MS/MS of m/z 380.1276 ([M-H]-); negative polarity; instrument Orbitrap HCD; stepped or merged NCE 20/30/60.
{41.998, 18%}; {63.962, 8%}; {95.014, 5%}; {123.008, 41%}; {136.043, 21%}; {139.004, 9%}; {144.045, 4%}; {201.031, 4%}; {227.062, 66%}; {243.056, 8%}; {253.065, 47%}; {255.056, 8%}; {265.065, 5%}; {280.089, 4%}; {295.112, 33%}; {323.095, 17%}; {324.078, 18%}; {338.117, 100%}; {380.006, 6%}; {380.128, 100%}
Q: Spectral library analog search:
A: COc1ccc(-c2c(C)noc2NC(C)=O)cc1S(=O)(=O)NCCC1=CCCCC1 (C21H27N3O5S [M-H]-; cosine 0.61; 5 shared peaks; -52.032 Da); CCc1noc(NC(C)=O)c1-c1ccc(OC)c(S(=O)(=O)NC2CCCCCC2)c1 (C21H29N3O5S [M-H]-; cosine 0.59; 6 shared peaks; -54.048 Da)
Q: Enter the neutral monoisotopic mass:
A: 381.1358
Q: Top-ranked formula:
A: C17H23N3O5S
Q: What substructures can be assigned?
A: amide, methoxy, sulfonamide, benzene ring
Q: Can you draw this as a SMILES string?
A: COc1ccc(-c2c(C)noc2NC(C)=O)cc1S(=O)(=O)NC(C)(C)C
Q: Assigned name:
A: N-{4-[3-(TERT-BUTYLSULFAMOYL)-4-METHOXYPHENYL]-3-METHYL-1,2-OXAZOL-5-YL}ACETAMIDE
